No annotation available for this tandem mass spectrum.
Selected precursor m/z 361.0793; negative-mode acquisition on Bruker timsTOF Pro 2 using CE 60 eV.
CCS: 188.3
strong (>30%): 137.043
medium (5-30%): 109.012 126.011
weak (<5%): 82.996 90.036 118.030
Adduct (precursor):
[M-H]-
Ion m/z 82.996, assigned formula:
C4H3S-
Which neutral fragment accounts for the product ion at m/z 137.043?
C10H9ClN2O2
Anyone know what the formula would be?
C18H19ClN2O2S
Report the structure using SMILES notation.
CN(CC(=O)Nc1ccccc1Cl)C(=O)c1cc2c(s1)CCCC2
